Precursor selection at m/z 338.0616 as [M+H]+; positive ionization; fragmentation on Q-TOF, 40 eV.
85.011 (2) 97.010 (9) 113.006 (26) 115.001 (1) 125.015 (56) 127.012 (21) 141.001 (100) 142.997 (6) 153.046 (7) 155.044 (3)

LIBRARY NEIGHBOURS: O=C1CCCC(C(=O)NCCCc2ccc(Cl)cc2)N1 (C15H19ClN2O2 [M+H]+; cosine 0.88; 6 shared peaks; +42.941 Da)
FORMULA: C16H16ClNO3S
FRAGMENTS: 153.046 C9H10Cl+, 141.001 C6H5O2S+, 125.015 C7H6Cl+, 113.006 C5H5OS+, 97.010 C5H5S+
RDBE: 9
GROUPS: carboxylic acid; amide; benzene ring; thiophene; aryl chloride
SMILES: O=C(O)c1ccc(CNC(=O)C(C)Cc2ccccc2Cl)s1
NAME: 5-({2-[(2-chlorophenyl)methyl]propanamido}methyl)thiophene-2-carboxylic acid
